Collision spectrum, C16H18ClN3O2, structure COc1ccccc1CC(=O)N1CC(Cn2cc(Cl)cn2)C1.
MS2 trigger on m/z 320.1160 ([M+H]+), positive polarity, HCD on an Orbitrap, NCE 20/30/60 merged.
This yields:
70.065 3
91.054 34
93.070 13
103.005 3
107.049 2
109.064 14
115.005 11
119.060 9
121.065 54
143.037 2
155.037 18
172.064 12
173.048 53
198.043 4
218.118 13
320.116 100
